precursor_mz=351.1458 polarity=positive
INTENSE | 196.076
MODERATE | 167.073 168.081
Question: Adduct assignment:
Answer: [M+H]+
Question: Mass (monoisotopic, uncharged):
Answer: 350.1379
Question: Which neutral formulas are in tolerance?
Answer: C19H18N4O3 (+1.8 ppm), C11H19F5N4O3 (+2.3 ppm), C9H16F6N8 (-4.8 ppm), C14H18F4N4O2 (+5.5 ppm), C14H27ClN4S2 (+5.6 ppm); 75 CHNOPSFCl formulas within 10 ppm
Question: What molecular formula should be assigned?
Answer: C19H18N4O3
Question: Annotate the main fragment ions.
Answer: 196.076 C13H10NO+; 168.081 C12H10N+; 167.073 C12H9N+
Question: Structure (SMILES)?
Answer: Cc1c(C(=O)N2CCOC(c3ncon3)C2)cccc1-c1ccccn1
Question: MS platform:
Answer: Bruker timsTOF Pro 2
Question: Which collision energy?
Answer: 40 eV
Question: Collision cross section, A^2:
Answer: 174.7
